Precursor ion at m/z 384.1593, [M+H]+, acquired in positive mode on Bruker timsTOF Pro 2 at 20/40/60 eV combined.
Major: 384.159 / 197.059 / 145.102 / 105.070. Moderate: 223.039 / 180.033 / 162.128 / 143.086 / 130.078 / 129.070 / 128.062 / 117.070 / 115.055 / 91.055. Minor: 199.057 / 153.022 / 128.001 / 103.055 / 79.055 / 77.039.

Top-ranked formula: C20H22ClN5O. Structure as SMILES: Cc1ccc(CC2CN(C(=O)NCCc3cnc4c(Cl)cnn4c3)C2)cc1.
